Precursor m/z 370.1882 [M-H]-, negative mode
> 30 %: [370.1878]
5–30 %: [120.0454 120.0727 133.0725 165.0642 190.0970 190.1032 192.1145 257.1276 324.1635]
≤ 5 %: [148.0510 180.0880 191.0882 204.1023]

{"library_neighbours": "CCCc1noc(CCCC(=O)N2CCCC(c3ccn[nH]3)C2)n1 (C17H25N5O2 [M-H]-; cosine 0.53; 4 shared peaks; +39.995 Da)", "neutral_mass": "371.1957", "formula": "C19H25N5O3", "fragments": "324.1635 C18H20N4O2-, 120.0454 C7H6NO-", "groups": "amide, methoxy, pyridine, pyrrolidine", "smiles": "O=c1[nH]nc(C2C(C3CC3)CCN2C(=O)CCc2cccc(OC)n2)n1C", "instrument": "Bruker timsTOF Pro 2", "collision_energy": "20/40/60 eV combined", "ccs": "192.6"}
